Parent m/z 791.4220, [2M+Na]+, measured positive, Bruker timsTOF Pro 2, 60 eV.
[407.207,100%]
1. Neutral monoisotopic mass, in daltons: 384.2161
2. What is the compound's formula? C21H28N4O3
3. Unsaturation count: 10
